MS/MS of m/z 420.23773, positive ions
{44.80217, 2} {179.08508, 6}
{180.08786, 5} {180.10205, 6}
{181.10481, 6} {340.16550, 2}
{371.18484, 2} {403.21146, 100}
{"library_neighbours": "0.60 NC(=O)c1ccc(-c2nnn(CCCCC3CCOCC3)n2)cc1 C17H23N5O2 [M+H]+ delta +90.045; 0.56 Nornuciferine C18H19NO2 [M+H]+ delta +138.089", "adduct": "[M+NH4]+", "neutral_mass": "402.2042", "formula": "C23H30O6", "fragments": "403.21146 C23H31O6+", "class": "Tannins / Hydrolyzable tannins", "name": "Schisanhenol", "smiles": "COc1cc2c(c(O)c1OC)-c1c(cc(OC)c(OC)c1OC)CC(C)C(C)C2", "main_genus": "Schisandra", "instrument": "Orbitrap ID-X", "collision_energy": "NCE 15"}
